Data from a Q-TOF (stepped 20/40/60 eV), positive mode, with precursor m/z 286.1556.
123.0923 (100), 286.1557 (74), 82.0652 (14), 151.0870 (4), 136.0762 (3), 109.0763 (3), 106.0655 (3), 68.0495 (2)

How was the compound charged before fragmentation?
[M+H]+
Formulas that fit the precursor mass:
C13H20FN3O3 (-1.9 ppm), C16H19N3O2 (+2.1 ppm), C11H25FNO4P (-7.7 ppm), C9H24FN5S2 (+9.1 ppm); 21 CHNOPSFCl formulas within 10 ppm
What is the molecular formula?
C16H19N3O2
What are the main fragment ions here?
151.0870 C8H11N2O+; 123.0923 C7H11N2+
Annotated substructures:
amide; benzene ring; pyrazole
Structure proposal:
Cc1nn(C)c(C)c1CC(=O)N1CCOc2ccccc21
